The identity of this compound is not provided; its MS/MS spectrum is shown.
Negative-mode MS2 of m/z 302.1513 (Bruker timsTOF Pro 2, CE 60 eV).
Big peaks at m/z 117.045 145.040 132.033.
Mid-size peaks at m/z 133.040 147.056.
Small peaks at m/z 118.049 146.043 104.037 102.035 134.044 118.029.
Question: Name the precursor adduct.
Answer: [M-H]-
Question: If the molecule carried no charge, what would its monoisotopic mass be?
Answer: 303.1583
Question: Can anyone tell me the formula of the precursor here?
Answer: C16H20N3O3-
Question: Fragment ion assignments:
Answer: 147.056 C8H7N2O-; 145.040 C8H5N2O-; 133.040 C7H5N2O-; 132.033 C7H4N2O-; 117.045 C7H5N2-
Question: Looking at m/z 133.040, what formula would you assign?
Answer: C7H5N2O-
Question: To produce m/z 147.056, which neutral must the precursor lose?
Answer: C8H13NO2
Question: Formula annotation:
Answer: C16H21N3O3
Question: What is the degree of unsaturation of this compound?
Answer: 8
Question: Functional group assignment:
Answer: amide, alcohol, benzene ring, imidazole
Question: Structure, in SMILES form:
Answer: O=C(Cn1c(=O)[nH]c2ccccc21)NC1CCC(CO)CC1
